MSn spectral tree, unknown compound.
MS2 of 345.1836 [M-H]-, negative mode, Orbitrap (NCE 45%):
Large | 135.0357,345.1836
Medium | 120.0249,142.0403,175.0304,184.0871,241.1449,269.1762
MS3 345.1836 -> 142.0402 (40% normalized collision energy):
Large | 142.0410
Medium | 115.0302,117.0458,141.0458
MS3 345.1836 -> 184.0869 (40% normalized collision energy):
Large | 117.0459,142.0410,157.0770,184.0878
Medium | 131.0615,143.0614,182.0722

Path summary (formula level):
C17H22FN6O- -(C9H18FN3O)-> C8H4N3-
formula: C17H23FN6O
smiles: CC(C)CN1CCN(C(=O)c2n[nH]nc2Nc2ccccc2F)CC1
name: {5-[(2-fluorophenyl)amino]-1H-1,2,3-triazol-4-yl}[4-(2-methylpropyl)piperazin-1-yl]methanone
